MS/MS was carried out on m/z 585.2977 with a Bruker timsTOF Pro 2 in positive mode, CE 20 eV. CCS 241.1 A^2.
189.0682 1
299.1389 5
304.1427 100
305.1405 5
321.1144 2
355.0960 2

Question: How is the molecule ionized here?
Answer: [2M+Na]+
Question: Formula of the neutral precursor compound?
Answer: C17H19N3O
Question: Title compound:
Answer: N-(1-cyclopropyl-2-phenylethyl)-5-methylpyrazine-2-carboxamide
Question: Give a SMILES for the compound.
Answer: Cc1cnc(C(=O)NC(Cc2ccccc2)C2CC2)cn1
